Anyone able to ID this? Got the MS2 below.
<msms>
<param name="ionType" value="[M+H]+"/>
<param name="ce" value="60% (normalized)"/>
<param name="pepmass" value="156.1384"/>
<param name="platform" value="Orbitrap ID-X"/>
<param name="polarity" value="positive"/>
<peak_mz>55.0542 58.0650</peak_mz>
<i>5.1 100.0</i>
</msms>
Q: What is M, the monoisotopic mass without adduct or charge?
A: 155.1310
Q: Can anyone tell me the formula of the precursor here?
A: C9H18NO+
Q: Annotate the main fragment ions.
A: 58.0650 C3H8N+, 55.0542 C4H7+
Q: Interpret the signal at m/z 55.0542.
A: C4H7+
Q: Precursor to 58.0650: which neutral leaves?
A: C6H10O
Q: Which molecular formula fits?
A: C9H17NO
Q: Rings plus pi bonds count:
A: 2
Q: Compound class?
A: Piperidinones
Q: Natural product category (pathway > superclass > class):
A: Alkaloids > Lysine alkaloids > Piperidine alkaloids
Q: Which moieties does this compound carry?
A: ketone; secondary amine
Q: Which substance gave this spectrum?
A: Triacetonamine
Q: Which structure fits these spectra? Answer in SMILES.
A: CC1(C)CC(=O)CC(C)(C)N1
